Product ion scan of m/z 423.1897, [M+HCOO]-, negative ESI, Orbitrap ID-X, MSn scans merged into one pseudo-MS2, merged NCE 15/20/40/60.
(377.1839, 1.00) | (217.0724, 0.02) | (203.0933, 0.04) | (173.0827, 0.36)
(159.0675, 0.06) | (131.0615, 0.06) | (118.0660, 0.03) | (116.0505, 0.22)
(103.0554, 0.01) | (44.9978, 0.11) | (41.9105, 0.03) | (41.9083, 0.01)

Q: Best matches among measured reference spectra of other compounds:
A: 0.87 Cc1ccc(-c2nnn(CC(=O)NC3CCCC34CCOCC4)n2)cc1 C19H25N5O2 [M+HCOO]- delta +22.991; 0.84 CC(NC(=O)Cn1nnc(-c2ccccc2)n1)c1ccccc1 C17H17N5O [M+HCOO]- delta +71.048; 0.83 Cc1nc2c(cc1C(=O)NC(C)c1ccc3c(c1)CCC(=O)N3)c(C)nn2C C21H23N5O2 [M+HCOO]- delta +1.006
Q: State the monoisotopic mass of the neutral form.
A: 378.1917
Q: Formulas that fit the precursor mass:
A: C19H22N8O (-0.4 ppm), C16H28F2N4O2S (+3.7 ppm), C18H34O4S2 (+4.4 ppm); 29 CHNOPSFCl formulas within 5 ppm
Q: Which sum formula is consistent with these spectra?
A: C19H22N8O
Q: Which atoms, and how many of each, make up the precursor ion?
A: C20H23N8O3-
Q: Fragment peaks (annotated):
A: 377.1839 C19H21N8O-, 203.0933 C10H11N4O-, 173.0827 C9H9N4-, 159.0675 C8H7N4-, 131.0615 C8H7N2-
Q: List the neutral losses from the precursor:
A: CH2O2 (formic acid from the adduct) to 377.1839
Q: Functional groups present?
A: amide, benzene ring, piperidine
Q: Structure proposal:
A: Cc1ccc(-c2nnn(CC(=O)NC3CCCN(c4cccnn4)C3)n2)cc1
Q: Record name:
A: 2-[5-(4-methylphenyl)-2H-1,2,3,4-tetrazol-2-yl]-N-[1-(pyridazin-3-yl)piperidin-3-yl]acetamide
